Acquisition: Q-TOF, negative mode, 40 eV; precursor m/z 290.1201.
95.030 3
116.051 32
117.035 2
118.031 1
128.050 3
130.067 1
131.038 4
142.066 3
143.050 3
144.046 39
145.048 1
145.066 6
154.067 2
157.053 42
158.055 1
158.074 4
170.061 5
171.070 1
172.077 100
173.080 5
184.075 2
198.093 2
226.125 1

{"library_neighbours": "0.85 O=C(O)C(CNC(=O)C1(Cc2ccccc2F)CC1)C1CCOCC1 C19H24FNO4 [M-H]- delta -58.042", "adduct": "[M-H]-", "neutral_mass": "291.1271", "candidate_formulas": "C16H18FNO3 (+1.0 ppm), C11H18F5NO2 (+5.5 ppm), C10H20F3NO5 (-6.8 ppm); 22 CHNOPSFCl formulas within 10 ppm", "formula": "C16H18FNO3", "precursor_ion": "C16H17FNO3-", "fragments": "172.077 C11H10NO-; 157.053 C10H7NO-; 145.066 C10H9O-; 144.046 C9H6NO-; 116.051 C8H6N-", "groups": "carboxylic acid; amide; benzene ring; pyrrolidine; aryl fluoride", "smiles": "O=C(O)C1CCN(C(=O)C2(Cc3ccccc3F)CC2)C1"}
